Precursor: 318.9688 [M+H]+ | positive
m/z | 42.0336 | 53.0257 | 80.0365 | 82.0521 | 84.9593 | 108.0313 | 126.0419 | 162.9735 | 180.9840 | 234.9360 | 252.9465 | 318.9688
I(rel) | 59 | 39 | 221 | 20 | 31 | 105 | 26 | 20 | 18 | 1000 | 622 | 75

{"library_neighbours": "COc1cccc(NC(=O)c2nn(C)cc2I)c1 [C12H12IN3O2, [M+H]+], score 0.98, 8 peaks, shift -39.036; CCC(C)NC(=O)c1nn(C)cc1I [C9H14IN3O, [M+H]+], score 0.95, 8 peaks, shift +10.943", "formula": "C8H7IN4O2", "fragments": "234.9360 C5H4IN2O+, 108.0313 C5H4N2O+, 80.0365 C4H4N2+", "rdbe": "7", "groups": "amide; pyrazole", "smiles": "Cn1cc(I)c(C(=O)Nc2ccon2)n1", "instrument": "Orbitrap ID-X", "collision_energy": "stepped or merged NCE 20/30/60"}
